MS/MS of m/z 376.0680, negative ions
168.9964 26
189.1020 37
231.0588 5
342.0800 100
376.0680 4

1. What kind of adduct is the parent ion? [M-H]-
2. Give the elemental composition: C18H17ClFN3OS
3. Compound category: Benzene and substituted derivatives / Halobenzenes
4. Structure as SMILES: c1(C2CC2C(=O)NNC(=S)Nc2ccc(F)c(Cl)c2)ccc(C)cc1
5. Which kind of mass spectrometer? Orbitrap ID-X
6. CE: NCE 20%
